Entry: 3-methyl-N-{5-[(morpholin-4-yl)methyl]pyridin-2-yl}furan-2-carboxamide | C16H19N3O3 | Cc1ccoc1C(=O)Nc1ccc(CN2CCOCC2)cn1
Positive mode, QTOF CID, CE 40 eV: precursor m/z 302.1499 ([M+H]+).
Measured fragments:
100.0764 Th, 12 (C5H10NO+)
109.0287 Th, 100 (C6H5O2+)
110.0605 Th, 5
121.0401 Th, 2 (C6H5N2O+)
135.0558 Th, 6 (C7H7N2O+)
185.0713 Th, 4 (C11H9N2O+)
199.0870 Th, 2 (C12H11N2O+)
217.0977 Th, 8 (C12H13N2O2+)
Ion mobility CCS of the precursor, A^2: 175.4
